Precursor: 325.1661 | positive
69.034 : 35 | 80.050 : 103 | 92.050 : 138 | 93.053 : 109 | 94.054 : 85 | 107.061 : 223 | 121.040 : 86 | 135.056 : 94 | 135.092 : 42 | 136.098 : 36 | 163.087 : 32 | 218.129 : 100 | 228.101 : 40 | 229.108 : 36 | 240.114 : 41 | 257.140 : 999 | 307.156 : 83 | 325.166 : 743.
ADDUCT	[M+H]+
NEUTRAL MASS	324.1586
FORMULA	C18H20N4O2
FRAGMENTS	257.140 C14H17N4O+; 218.129 C12H16N3O+; 107.061 C6H7N2+; 92.050 C6H6N+; 80.050 C5H6N+
SMILES	CCN(Cc1ccncc1)C(=O)c1ccnc(NC(=O)C2CC2)c1
INSTRUMENT	Bruker timsTOF Pro 2
COLLISION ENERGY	stepped 20/40/60 eV
CCS	183.6
